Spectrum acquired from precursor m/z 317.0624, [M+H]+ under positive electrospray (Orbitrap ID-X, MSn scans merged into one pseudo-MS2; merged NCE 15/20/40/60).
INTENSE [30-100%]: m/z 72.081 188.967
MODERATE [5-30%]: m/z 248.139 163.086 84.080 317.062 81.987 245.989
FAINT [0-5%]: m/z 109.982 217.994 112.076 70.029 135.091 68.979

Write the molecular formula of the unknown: C12H16N2O4S2
What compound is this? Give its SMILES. CS(=O)(=O)c1cc(C(=O)NCC(=O)N2CCCC2)cs1
What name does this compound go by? 5-methanesulfonyl-N-[2-oxo-2-(pyrrolidin-1-yl)ethyl]thiophene-3-carboxamide
